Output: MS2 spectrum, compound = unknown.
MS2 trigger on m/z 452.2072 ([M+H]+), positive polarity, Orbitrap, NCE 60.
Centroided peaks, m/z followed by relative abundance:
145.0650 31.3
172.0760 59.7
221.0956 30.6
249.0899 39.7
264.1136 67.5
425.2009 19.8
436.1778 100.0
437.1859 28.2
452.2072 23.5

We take [M+H]+, so the intact neutral weighs 452.2072 - 1.0073 = 451.1999 Da.
Within 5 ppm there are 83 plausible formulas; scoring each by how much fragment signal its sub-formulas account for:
C14H27ClF5N9 +0.3 ppm, 79%
C19H26F5N5O2 -1.6 ppm, 95%
C27H25N5O2 -2.0 ppm, 95%
C18H27FN9O2P -2.2 ppm, 95%
Candidate C27H25N5O2 preferred (-2.0 ppm, RDBE 18); candidates such as C19H26F5N5O2 achieve the same coverage only with more heteroatom kinds.
Going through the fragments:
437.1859 C26H23N5O2+, loss of a methyl radical (CH3)
436.1778 C26H22N5O2+, loss of CH4
264.1136 C16H14N3O+, loss of C11H12N2O
172.0760 C11H10NO+, loss of C16H16N4O
145.0650 C10H9O+, loss of C17H17N5O
Fragments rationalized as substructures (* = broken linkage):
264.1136 *c1ccc(C)c(Nc2ncnc3cc(OC)ccc23)c1
172.0760 *C(=O)c1cccc(C(C)(C)C#N)c1
145.0650 *C(=O)c1cccc(C(*)(C)C)c1
ID: COc1ccc2c(Nc3cc(NC(=O)c4cccc(C(C)(C)C#N)c4)ccc3C)ncnc2c1  FORMULA: C27H25N5O2
